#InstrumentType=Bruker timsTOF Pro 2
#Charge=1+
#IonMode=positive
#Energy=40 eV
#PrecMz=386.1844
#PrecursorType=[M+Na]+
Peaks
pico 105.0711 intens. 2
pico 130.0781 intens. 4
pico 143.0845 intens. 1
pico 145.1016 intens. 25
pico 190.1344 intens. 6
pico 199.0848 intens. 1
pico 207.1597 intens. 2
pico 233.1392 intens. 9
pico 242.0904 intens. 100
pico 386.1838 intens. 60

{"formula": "C22H25N3O2", "name": "N-(7-methyl-1,2,3,4-tetrahydronaphthalen-1-yl)-6-(pyrrolidine-1-carbonyl)pyridine-2-carboxamide", "smiles": "Cc1ccc2c(c1)C(NC(=O)c1cccc(C(=O)N3CCCC3)n1)CCC2"}
